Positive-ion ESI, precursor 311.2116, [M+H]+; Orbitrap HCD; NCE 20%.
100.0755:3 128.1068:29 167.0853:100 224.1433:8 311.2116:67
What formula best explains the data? C20H26N2O
Which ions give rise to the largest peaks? 224.1433 C16H18N+, 167.0853 C13H11+, 128.1068 C7H14NO+
Which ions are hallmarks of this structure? 100.0755 = methylene-morpholinium
Which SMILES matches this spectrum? c1cc(-c2ccccc2)ccc1CNCCCN1CCOCC1
